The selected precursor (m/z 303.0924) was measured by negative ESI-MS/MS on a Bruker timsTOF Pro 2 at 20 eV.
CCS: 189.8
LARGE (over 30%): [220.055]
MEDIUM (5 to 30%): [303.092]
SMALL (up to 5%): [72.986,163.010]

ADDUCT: [M-H]-
NEUTRAL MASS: 304.0994
FORMULA: C14H16N4O2S
FRAGMENTS: 220.055 C10H10N3OS-
SMILES: C=CCNC(=O)Nc1nnc(Cc2cccc(OC)c2)s1
